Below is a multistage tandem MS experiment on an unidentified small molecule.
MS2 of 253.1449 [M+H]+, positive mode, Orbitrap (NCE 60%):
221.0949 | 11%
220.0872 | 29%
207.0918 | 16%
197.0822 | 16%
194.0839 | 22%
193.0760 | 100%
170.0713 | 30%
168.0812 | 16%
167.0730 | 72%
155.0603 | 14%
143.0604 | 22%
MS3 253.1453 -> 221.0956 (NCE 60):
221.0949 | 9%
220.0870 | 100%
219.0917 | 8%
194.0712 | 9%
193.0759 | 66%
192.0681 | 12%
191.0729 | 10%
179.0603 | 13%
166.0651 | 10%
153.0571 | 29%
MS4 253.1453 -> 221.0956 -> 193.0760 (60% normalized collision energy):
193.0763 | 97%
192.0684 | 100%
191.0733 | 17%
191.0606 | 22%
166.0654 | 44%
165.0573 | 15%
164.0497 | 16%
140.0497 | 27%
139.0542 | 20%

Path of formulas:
C15H17N4+ -(CH6N)-> C14H11N3+ -(CH2N)-> C13H9N2+
- Molecular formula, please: C15H16N4
- Predicted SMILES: CC1CCN(c2cccc(-n3cccn3)c2C#N)C1
